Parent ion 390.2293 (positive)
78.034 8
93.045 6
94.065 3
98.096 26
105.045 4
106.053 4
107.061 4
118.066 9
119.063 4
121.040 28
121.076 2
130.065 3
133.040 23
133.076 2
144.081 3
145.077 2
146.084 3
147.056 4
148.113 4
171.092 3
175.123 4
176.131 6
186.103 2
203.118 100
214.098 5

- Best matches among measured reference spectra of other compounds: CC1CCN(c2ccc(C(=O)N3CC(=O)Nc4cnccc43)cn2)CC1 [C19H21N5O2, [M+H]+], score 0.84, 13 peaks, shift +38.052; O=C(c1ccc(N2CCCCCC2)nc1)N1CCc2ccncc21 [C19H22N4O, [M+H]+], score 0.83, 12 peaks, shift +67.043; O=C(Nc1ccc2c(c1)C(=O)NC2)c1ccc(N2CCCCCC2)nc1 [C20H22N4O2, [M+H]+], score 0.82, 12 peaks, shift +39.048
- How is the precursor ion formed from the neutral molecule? [M+H]+
- Monoisotopic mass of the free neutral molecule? 389.2216
- Formula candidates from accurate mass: C23H27N5O (+1.2 ppm), C15H31N7O3S (+2.9 ppm), C15H34F2N3O4P (-8.9 ppm), C11H33ClN9O2P (+9.5 ppm); 46 CHNOPSFCl formulas within 10 ppm
- Which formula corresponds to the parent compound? C23H27N5O
- Major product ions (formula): 203.118 C12H15N2O+, 176.131 C11H16N2+, 133.040 C7H5N2O+, 121.040 C6H5N2O+, 118.066 C8H8N+, 98.096 C6H12N+, 93.045 C5H5N2+, 78.034 C5H4N+
- Give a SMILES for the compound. Cc1nn(-c2ccccc2)c(C)c1NC(=O)c1ccc(N2CCCCCC2)nc1
- Which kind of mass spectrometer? Bruker timsTOF Pro 2
- Collision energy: 60 eV
- Collision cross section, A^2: 203.7
